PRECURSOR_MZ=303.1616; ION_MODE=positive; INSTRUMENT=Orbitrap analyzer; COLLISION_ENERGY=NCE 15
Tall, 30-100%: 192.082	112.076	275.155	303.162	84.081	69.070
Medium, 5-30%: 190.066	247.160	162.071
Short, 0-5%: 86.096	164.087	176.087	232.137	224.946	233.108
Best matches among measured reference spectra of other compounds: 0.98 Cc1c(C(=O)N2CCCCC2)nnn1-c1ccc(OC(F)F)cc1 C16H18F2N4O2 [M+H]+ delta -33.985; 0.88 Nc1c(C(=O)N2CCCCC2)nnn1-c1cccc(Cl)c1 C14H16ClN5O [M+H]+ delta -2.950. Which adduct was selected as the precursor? [M+H]+. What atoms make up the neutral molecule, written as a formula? C16H19FN4O. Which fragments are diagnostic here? 84.081 = tetrahydropyridinium (piperidine type). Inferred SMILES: Cc1c(C(=O)N2CCCCC2)nnn1-c1cccc(F)c1C.
